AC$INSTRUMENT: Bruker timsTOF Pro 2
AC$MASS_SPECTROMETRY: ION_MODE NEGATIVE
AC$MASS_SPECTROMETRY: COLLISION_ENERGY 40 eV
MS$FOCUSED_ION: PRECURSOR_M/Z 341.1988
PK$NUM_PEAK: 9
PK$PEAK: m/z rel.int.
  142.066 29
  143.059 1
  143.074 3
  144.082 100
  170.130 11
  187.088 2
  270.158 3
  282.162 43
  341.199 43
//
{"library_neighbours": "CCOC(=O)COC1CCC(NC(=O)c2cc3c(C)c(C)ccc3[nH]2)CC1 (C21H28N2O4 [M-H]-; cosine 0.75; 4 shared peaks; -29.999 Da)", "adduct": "[M-H]-", "candidate_formulas": "C13H32Cl2N6 (-1.4 ppm), C19H26N4O2 (+1.5 ppm), C14H27ClN8 (+4.0 ppm); 34 CHNOPSFCl formulas within 10 ppm", "formula": "C19H26N4O2", "fragments": "282.162 C17H20N3O-, 170.130 C8H16N3O-, 144.082 C10H10N-, 142.066 C10H8N-", "smiles": "CNC(=O)CN1CCC(NC(=O)Cc2c[nH]c3cc(C)ccc23)CC1", "name": "N-methyl-2-{4-[2-(6-methyl-1H-indol-3-yl)acetamido]piperidin-1-yl}acetamide"}
